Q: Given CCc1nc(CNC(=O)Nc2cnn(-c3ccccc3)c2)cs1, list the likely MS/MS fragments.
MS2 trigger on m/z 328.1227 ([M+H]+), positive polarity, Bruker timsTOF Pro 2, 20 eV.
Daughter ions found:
HIGH, 30-100%: 126.0375, 143.0642 | MID, 5-30%: 160.0875, 169.0437, 186.0671, 328.1237
